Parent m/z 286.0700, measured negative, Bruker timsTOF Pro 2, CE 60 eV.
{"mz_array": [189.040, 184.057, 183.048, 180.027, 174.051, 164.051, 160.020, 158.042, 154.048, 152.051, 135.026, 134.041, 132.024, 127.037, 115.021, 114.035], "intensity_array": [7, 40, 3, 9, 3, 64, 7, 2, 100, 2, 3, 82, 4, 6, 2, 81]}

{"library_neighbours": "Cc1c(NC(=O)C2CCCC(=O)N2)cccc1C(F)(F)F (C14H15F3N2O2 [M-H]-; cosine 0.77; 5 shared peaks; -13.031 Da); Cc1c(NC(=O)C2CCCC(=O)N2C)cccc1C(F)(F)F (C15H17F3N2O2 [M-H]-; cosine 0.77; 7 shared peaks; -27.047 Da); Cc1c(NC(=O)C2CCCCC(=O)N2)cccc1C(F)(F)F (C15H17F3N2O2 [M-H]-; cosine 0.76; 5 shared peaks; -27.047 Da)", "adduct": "[M-H]-", "formula": "C13H12F3NO3", "smiles": "Cc1c(NC(=O)C2CC2C(=O)O)cccc1C(F)(F)F"}
